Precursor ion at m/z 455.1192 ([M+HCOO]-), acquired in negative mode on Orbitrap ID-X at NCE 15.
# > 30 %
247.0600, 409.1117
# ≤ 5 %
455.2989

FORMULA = C19H22O10
NP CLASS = Polyketides; Cyclic polyketides; 2-pyrone derivatives
NAME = Aloenin
SMILES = COc1cc(-c2c(C)cc(O)cc2OC2OC(CO)C(O)C(O)C2O)oc(=O)c1
MAIN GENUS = Aloe
